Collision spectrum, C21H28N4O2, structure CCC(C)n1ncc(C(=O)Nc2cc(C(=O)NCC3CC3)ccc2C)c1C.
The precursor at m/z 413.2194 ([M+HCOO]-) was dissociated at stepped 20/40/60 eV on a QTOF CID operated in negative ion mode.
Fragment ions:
Dominant (> 30 %) | 367.214 / 137.108
Intermediate (5–30 %) | 229.097 / 229.101 / 132.044
Minor (≤ 5 %) | 203.122 / 204.122 / 81.047
